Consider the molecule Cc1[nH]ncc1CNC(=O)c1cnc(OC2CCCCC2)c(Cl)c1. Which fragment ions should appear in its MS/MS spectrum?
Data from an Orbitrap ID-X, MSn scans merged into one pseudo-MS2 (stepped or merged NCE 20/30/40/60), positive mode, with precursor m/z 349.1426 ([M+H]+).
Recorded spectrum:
MEDIUM [5 to 30%]:
66.0337	68.0494	83.0603	155.9846	173.0114	349.1421
TALL [over 30%]:
95.0603	267.0644
